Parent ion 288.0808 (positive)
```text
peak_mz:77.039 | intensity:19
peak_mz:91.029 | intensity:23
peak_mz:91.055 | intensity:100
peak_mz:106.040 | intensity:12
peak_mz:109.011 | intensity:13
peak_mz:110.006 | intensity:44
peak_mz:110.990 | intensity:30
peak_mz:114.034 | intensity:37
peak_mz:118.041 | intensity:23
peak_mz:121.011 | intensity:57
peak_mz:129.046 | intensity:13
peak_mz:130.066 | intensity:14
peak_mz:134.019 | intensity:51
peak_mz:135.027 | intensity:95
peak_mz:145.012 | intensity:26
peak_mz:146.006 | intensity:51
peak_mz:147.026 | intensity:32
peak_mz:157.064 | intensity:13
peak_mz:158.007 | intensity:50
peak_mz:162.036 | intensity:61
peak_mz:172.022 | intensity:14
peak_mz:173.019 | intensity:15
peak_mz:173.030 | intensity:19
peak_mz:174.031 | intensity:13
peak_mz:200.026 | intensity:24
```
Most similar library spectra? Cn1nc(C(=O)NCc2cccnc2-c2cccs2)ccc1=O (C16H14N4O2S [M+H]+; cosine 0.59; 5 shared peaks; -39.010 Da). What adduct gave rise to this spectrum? [M+H]+. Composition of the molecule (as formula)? C14H13N3O2S. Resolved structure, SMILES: CC(C)n1ncc2c(C(=O)O)cc(-c3cccs3)nc21. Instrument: Bruker timsTOF Pro 2. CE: 60 eV. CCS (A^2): 164.6.
